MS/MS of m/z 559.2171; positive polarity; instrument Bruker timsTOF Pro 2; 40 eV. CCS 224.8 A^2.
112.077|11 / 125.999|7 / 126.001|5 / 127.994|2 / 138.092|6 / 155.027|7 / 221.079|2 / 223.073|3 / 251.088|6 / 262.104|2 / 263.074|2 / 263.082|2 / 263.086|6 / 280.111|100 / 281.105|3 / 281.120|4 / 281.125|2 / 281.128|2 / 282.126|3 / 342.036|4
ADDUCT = [2M+H]+
NEUTRAL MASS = 279.1041
FORMULA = C13H17N3O2S
FRAGMENTS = 280.111 C13H18N3O2S+; 155.027 C6H7N2OS+; 138.092 C8H12NO+; 126.001 C5H4NOS+; 112.077 C6H10NO+
NAME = 6-(5-methyl-1,2-thiazole-3-carbonyl)-decahydro-1,6-naphthyridin-2-one
SMILES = Cc1cc(C(=O)N2CCC3NC(=O)CCC3C2)ns1
